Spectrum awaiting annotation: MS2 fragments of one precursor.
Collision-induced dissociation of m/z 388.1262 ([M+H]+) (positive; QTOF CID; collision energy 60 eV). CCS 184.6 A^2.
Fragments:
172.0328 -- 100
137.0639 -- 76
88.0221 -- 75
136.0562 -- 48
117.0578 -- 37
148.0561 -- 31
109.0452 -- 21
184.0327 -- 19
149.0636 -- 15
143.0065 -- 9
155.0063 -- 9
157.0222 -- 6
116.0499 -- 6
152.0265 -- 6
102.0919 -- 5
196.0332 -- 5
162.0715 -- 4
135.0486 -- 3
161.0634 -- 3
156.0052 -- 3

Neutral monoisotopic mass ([M+H]+): 388.1262 - 1.0073 = 387.1189 Da
126 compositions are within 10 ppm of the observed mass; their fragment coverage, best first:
C17H23ClFN3O2S +1.5 ppm, 100%
C16H23FN3O3PS +1.9 ppm, 100%
C15H22FN5O2S2 -2.5 ppm, 100%
C13H16F3N9S -3.2 ppm, 100%
C12H20F3N5O4S +0.3 ppm, 91%
Tied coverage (C17H23ClFN3O2S / C13H16F3N9S). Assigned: C17H23ClFN3O2S | +1.5 ppm | RDBE 7
Diagnostic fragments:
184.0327 C9H8ClFN+, loss of C8H16N2O2S
172.0328 C8H8ClFN+, loss of C9H16N2O2S
157.0222 C8H7ClF+, loss of C9H17N3O2S
155.0063 C8H5ClF+, loss of C9H19N3O2S
148.0561 C9H7FN+, loss of C8H17ClN2O2S
143.0065 C7H5ClF+, loss of C10H19N3O2S
136.0562 C8H7FN+, loss of C9H17ClN2O2S
109.0452 C7H6F+, loss of C10H18ClN3O2S; fluorobenzyl
88.0221 C3H6NS+, loss of C14H18ClFN2O2
Possible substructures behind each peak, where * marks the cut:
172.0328 *NCC(*)c1c(F)cccc1Cl
157.0222 *CC(*)c1c(F)cccc1Cl
155.0063 *CC(*)c1c(F)cccc1Cl
143.0065 *C(*)c1c(F)cccc1Cl
The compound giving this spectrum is N-[2-(2-chloro-6-fluorophenyl)-2-(2-methylmorpholin-4-yl)ethyl]-1,3-thiazolidine-4-carboxamide, C17H23ClFN3O2S, SMILES CC1CN(C(CNC(=O)C2CSCN2)c2c(F)cccc2Cl)CCO1.
